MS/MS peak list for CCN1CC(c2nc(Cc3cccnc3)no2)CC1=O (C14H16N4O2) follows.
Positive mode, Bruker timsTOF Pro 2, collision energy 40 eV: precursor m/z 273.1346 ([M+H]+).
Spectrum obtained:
INTENSE (>30%):
84.045 [C4H6NO+]	92.050 [C6H6N+]	93.058 [C6H7N+]	112.076 [C6H10NO+]	119.061	134.072 [C7H8N3+]
MODERATE (5-30%):
107.061 [C6H7N2+]	135.056 [C7H7N2O+]	188.082 [C10H10N3O+]	273.135 [C14H17N4O2+]
FAINT (<5%):
65.039 [C5H5+]	117.045
